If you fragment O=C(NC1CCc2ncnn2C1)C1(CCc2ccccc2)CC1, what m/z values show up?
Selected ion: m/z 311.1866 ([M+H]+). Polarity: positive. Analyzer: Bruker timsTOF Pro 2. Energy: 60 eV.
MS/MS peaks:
strong (>30%): 129.0711 [C10H9+] 122.0721 [C6H8N3+] 115.0551 [C9H7+] 91.0547 [C7H7+]
medium (5-30%): 153.0712 [C12H9+] 130.0768 [C10H10+] 128.0631 [C10H8+] 127.0549 [C10H7+] 120.0576 [C6H6N3+] 117.0706 [C9H9+] 110.0716 [C5H8N3+] 105.0707 [C8H9+] 103.0549 [C8H7+] 96.0563 [C4H6N3+] 95.0609 [C5H7N2+] 78.0338 [C5H4N+]
Collision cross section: 172.8
